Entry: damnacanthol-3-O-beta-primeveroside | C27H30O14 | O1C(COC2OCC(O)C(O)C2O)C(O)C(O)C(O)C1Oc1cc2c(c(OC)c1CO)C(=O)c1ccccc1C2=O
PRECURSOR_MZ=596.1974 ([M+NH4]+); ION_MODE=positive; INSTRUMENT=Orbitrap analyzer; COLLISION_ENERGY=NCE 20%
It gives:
115.0388;22 = C5H7O3+,
255.0653;249 = C15H11O4+,
267.0654;598 = C16H11O4+,
285.0762;1000 = C16H13O5+,
399.1078;79 = C21H19O8+,
447.1294;30 = C22H23O10+
